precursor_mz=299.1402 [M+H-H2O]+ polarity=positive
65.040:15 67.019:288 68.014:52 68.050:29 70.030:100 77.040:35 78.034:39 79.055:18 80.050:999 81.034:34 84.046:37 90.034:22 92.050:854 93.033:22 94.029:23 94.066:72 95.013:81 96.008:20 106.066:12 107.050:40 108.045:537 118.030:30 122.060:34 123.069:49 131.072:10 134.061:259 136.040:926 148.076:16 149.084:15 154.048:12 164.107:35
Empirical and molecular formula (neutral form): C17H20N2O4
Ion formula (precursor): C17H19N2O3+
Annotate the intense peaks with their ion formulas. 136.040 C7H6NO2+; 92.050 C6H6N+; 80.050 C5H6N+
What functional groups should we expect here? amide; pyridine; morpholine; furan
Which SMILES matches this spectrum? CC(C)Oc1cncc(C(=O)N2CCOC(c3ccco3)C2)c1
Which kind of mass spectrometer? Bruker timsTOF Pro 2
Energy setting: 60 eV
Collision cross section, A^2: 170.4
